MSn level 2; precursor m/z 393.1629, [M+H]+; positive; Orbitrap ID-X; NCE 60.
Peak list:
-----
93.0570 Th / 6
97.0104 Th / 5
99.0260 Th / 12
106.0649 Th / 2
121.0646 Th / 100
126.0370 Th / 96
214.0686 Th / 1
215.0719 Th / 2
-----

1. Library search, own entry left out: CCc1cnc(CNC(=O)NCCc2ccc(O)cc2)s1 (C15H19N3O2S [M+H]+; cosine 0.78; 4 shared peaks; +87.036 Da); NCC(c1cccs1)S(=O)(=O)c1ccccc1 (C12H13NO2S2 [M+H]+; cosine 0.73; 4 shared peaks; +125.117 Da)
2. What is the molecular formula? C23H24N2O2S
3. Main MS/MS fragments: 126.0370 C6H8NS+; 121.0646 C8H9O+; 99.0260 C5H7S+; 97.0104 C5H5S+; 93.0570 C6H7N+
4. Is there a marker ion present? 121.0646 = methoxybenzyl
5. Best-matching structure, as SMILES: c1csc(C(CNC(=O)Cc2ccc(OC)cc2)N2CCc3ccccc32)c1
